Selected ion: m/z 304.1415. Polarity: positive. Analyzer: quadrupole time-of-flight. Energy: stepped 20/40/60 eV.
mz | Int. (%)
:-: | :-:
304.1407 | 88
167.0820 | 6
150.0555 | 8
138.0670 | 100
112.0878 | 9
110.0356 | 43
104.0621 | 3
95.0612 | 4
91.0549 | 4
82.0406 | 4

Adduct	[M+H]+
Neutral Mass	303.1331
Formula	C14H17N5O3
Precursor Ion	C14H18N5O3+
Fragments	167.0820 C8H11N2O2+, 150.0555 C8H8NO2+, 138.0670 C6H8N3O+, 112.0878 C5H10N3+, 110.0356 C4H4N3O+, 95.0612 C5H7N2+, 91.0549 C7H7+, 82.0406 C3H4N3+
Diagnostic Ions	91.0549 = benzyl/tropylium
Rdbe	9
Smiles	CCn1cc(NC(=O)NCCc2ccc([N+](=O)[O-])cc2)cn1
